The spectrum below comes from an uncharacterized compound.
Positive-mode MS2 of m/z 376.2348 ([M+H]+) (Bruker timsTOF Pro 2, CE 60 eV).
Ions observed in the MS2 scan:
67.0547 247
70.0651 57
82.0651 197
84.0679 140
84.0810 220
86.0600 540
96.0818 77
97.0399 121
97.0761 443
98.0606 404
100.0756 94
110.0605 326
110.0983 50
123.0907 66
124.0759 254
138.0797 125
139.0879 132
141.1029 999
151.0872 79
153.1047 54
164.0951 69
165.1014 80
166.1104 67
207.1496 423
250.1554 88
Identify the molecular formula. C19H29N5O3
Assigned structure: C1CC(NC(=O)Nc2c(C)noc2CC)CC1N1CCN2C(=O)CCC2C1
Name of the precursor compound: 3-(5-ethyl-3-methyl-1,2-oxazol-4-yl)-1-(3-{6-oxo-octahydropyrrolo[1,2-a]pyrazin-2-yl}cyclopentyl)urea
